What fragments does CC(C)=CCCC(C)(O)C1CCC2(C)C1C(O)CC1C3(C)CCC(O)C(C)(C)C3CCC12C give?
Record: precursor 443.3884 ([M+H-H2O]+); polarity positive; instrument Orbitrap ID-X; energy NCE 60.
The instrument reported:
81.070, 83 / 95.085, 100 / 107.085, 81 / 109.101, 75 / 119.085, 58 / 121.101, 58 / 133.101, 60 / 135.117, 64
